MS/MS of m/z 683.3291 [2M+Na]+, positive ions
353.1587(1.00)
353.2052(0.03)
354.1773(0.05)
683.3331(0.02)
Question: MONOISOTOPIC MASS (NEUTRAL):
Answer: 330.1692
Question: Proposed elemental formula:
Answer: C17H22N4O3
Question: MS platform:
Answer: Bruker timsTOF Pro 2
Question: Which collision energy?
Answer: 20 eV
Question: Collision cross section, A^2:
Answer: 250.0
